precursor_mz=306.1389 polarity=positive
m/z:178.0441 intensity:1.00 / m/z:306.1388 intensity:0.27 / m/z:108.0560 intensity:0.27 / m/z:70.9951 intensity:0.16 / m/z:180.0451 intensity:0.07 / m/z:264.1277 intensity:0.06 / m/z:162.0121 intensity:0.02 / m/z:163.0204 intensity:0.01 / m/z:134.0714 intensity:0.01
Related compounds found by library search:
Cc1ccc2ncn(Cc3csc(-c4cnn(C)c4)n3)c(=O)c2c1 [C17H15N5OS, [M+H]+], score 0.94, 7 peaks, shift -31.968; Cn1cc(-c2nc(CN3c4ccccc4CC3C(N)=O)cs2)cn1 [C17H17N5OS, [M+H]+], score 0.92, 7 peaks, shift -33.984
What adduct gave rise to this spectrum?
[M+H]+
Molecule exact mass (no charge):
305.1310
Possible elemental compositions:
C14H19N5OS (+1.9 ppm), C9H14F3N9 (-2.6 ppm), C11H17F6N3 (-3.4 ppm), C12H21FN3O3P (+3.8 ppm), C15H20N3O2P (+7.6 ppm); 28 CHNOPSFCl formulas within 10 ppm
Candidate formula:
C14H19N5OS
What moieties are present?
amide; tertiary amine; piperazine; pyrazole; thiazole
Can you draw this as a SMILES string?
CC(=O)N1CCN(Cc2csc(-c3cnn(C)c3)n2)CC1
Which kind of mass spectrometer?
Bruker timsTOF Pro 2
Which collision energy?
20/40/60 eV combined
Collision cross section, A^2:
172.3
